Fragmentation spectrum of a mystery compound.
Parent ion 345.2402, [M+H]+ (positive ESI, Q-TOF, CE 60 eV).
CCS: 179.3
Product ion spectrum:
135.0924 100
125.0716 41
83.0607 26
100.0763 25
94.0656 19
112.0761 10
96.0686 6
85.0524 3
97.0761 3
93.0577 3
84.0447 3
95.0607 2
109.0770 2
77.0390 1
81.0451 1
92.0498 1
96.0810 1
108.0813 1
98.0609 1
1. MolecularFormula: C18H28N6O
2. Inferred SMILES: CN1CCOC(CNC(C)c2cnc(C)nc2C)C1c1cncn1C
